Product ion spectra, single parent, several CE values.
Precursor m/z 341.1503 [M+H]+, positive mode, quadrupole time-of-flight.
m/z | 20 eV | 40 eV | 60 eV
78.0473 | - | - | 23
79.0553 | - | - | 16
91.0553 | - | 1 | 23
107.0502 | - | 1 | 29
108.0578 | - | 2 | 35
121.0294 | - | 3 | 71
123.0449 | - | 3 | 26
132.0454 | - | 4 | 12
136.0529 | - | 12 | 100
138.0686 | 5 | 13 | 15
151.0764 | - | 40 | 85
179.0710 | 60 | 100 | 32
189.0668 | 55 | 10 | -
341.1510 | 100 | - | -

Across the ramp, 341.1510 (C19H21N2O4+) is the base peak at the low end and 136.0529 (C8H8O2+) at the high end.
Give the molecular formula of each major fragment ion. 189.0668 C10H9N2O2+; 179.0710 C10H11O3+; 151.0764 C9H11O2+; 138.0686 C8H10O2+; 136.0529 C8H8O2+; 132.0454 C8H6NO+; 108.0578 C7H8O+; 107.0502 C7H7O+
So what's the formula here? C19H20N2O4
Molecular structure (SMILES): C1Cc2ccc(NC(=O)c3cc(OC)c(OC)cc3C)cc2C(=O)N1
